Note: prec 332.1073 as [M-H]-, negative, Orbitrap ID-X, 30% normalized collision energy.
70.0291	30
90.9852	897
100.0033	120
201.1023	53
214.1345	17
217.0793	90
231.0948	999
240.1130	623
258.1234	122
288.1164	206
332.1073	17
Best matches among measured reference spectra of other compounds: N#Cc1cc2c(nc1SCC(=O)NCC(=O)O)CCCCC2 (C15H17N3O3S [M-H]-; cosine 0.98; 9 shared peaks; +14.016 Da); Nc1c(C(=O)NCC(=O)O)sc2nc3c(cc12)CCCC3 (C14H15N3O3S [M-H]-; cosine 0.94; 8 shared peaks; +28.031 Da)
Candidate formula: C16H19N3O3S
Which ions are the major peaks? 288.1164 C15H18N3OS-; 231.0948 C13H15N2S-; 100.0033 C3H2NO3-
Best-matching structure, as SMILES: CCC1CCc2nc(SCC(=O)NCC(=O)O)c(C#N)cc2C1
